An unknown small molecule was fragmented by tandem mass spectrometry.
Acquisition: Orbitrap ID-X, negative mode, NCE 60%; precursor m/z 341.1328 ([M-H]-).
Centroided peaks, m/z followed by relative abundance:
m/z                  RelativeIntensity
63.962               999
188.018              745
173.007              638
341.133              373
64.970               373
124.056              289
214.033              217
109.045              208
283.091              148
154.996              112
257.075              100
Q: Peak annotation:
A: 257.075 C14H13N2OS-, 109.045 C7H6F-, 64.970 HO2S-, 63.962 O2S-
Q: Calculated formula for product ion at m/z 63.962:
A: O2S-
Q: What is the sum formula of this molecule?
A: C16H23FN2O3S
Q: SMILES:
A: Cc1cc(F)ccc1S(=O)(=O)NC1CCN(C2CCOCC2)C1
